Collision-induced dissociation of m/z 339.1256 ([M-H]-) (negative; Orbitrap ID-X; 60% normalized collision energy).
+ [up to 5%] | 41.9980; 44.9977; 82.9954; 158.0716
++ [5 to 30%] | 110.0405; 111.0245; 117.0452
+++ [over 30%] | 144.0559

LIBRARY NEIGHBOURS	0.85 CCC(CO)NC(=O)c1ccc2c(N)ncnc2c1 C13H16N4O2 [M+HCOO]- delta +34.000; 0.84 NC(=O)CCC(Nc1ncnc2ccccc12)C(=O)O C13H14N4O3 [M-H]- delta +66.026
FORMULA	C18H17FN4O2
FRAGMENTS	144.0559 C8H6N3-
GROUPS	amide; benzene ring; pyridine; pyrazole; aryl fluoride
SMILES	O=C(COc1ccc(F)cc1)NCCn1cc(-c2ccncc2)cn1
